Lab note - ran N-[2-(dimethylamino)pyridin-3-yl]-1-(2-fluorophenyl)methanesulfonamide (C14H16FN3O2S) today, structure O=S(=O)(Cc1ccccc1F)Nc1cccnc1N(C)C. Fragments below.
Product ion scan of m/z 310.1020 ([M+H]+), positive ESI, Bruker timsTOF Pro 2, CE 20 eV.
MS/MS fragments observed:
mid-size peaks	246.141 109.045 [C7H6F+] 136.088
big peaks	137.095 108.069 [C6H8N2+] 310.103 [C14H17FN3O2S+]
CCS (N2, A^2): 165.0
